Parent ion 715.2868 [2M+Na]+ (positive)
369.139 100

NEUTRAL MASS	346.1493
FORMULA	C19H20F2N2O2
FRAGMENTS	369.139 C19H20F2N2NaO2+
INSTRUMENT	Bruker timsTOF Pro 2
COLLISION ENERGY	20/40/60 eV combined
CCS	263.5
